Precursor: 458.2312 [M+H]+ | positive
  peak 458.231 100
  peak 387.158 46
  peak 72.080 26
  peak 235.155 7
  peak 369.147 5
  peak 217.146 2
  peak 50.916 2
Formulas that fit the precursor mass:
C30H32FNS (-0.1 ppm), C23H40NO2PS2 (+0.3 ppm), C24H32ClN5O2 (-1.2 ppm); 61 CHNOPSFCl formulas within 5 ppm
Determine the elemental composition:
C24H32ClN5O2
RDB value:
11
Groups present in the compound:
amide; alcohol; secondary amine; benzene ring; piperazine; pyrimidine; aryl chloride
Report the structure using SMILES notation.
n1cnc2c(c1N1CCN(C(=O)C(CNC(C)C)c3ccc(Cl)cc3)CC1)C(C)CC2O
Exam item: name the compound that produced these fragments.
Ipatasertib
Which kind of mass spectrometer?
Orbitrap ID-X
Collision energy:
20% (normalized)
